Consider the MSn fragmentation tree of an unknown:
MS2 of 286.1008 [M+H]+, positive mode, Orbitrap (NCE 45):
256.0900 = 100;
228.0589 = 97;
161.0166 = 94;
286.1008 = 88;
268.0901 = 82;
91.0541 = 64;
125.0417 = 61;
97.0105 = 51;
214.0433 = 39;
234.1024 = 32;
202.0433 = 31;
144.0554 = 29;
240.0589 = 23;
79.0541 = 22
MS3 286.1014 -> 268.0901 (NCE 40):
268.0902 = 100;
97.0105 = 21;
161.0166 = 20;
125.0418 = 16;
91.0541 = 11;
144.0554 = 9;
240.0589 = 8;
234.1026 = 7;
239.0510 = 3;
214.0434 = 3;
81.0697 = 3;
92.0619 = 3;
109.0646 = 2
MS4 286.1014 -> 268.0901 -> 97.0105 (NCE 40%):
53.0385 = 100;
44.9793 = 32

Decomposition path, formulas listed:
C15H16N3OS+ -(H2O)-> C15H14N3S+
1. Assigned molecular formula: C15H15N3OS
2. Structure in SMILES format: c1ccc2c(-c3nc(C4CCOCC4)cs3)n[nH]c2c1
